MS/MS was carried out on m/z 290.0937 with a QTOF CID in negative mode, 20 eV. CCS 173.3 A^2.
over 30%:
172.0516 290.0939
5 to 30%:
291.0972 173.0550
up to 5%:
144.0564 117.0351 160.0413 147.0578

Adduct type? [M-H]-
Formula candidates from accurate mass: C17H13N3O2 (+0.7 ppm), C9H14F5N3O2 (+1.2 ppm), C7H20ClFN5O2P (-6.0 ppm), C12H19FNO4P (-8.9 ppm), C13H9N9 (+9.9 ppm); 36 CHNOPSFCl formulas within 10 ppm
Composition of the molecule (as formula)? C17H13N3O2
Deduced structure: O=C(NCc1nc2ccccc2[nH]1)c1cc2ccccc2o1
Name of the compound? N-[(1H-1,3-benzodiazol-2-yl)methyl]-1-benzofuran-2-carboxamide
